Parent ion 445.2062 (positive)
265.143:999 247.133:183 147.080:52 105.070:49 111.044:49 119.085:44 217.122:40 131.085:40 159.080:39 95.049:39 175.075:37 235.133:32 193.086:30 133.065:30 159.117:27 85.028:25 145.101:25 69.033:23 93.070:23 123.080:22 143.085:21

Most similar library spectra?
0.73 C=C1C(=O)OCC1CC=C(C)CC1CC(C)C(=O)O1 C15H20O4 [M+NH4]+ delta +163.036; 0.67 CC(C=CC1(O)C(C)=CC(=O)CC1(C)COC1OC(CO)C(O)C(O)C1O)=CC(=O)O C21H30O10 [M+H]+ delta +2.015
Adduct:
[M+H]+
Neutral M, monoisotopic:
444.1995
Which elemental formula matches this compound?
C21H32O10
Product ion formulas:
265.143 C15H21O4+, 247.133 C15H19O3+, 147.080 C10H11O+, 111.044 C6H7O2+, 105.070 C8H9+
What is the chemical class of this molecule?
Lipids and lipid-like molecules > Prenol lipids > Sesquiterpenoids
Structure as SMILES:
CC(C=CC1(O)C2(C)COC1(C)CC(OC1OC(CO)C(O)C(O)C1O)C2)=CC(=O)O
Where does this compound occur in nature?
Juniperus phoenicea
Instrument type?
Orbitrap ID-X
Energy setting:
stepped or merged NCE 15/20/60
